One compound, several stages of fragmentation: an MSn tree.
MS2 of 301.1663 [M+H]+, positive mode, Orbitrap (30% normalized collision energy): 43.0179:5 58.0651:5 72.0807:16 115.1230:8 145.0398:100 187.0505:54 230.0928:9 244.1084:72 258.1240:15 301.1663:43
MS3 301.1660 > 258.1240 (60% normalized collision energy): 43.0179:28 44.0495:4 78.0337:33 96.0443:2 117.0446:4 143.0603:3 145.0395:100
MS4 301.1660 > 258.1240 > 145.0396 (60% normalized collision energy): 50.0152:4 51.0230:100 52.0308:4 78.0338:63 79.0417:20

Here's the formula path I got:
C16H21N4O2+ -(C2H5N)-> C14H16N3O2+ -(C6H11NO)-> C8H5N2O+
Formula: C16H20N4O2
Smiles: n1cccc(-c2noc(C)c2C(=O)N2CCCN(C)CC2)c1
